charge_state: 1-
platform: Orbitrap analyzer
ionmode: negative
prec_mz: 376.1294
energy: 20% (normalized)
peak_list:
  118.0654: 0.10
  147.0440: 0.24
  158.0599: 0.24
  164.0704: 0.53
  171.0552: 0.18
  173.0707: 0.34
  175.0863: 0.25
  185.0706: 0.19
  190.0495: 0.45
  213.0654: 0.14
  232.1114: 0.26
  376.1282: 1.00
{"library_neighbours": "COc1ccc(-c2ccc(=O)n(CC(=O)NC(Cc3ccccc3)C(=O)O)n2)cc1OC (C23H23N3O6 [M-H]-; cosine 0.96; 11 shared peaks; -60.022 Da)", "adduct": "[M-H]-", "formula": "C21H19N3O4", "smiles": "O=C(Cn1nc(-c2ccccc2)ccc1=O)NC(Cc1ccccc1)C(=O)O"}
